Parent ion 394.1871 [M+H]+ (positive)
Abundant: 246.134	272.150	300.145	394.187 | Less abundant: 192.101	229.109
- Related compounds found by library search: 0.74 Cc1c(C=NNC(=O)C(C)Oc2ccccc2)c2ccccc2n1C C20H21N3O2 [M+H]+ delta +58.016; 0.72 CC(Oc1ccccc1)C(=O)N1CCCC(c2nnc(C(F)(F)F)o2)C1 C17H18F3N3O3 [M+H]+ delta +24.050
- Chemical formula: C21H23N5O3
- Exercise: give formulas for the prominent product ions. 300.145 C15H18N5O2+, 272.150 C14H18N5O+, 246.134 C12H16N5O+, 229.109 C12H13N4O+, 192.101 C11H14NO2+
- How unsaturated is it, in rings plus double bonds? 13
- Assigned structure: CC(Oc1ccccc1)C(=O)NCCn1nc(-c2cccnc2)n(C2CC2)c1=O
- Which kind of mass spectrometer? Orbitrap ID-X
- Collision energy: NCE 20%
